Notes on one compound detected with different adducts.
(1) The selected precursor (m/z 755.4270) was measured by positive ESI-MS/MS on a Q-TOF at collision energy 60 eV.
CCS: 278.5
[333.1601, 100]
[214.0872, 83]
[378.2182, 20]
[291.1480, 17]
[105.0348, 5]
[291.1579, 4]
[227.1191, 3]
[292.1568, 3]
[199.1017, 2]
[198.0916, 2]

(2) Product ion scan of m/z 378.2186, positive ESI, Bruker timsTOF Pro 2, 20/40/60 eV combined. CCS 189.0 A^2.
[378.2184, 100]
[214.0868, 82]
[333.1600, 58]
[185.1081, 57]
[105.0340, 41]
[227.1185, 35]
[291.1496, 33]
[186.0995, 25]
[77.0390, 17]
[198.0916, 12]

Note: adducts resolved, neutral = 377.2099 from 755.4270 as [2M+H]+; 377.2113 from 378.2186 as [M+H]+.
Top-ranked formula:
C23H27N3O2
Give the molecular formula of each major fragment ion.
from the [M+H]+ precursor, 333.1600 C21H21N2O2+, 291.1496 C19H19N2O+, 227.1185 C14H15N2O+, 214.0868 C13H12NO2+, 185.1081 C12H13N2+
Putative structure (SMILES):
O=C(CCCc1ncc(-c2ccccc2)o1)Nc1cc(C)cc(CN(C)C)c1
